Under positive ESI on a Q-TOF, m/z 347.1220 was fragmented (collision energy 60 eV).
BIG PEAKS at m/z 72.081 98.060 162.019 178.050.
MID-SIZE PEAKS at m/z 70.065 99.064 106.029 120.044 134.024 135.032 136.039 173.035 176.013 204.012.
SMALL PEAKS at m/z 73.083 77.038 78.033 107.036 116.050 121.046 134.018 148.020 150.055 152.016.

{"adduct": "[M+H]+", "formula": "C15H17F3N2O4", "smiles": "COC(=O)c1ccc(NC(=O)N2CCCC2)c(OCC(F)(F)F)c1"}
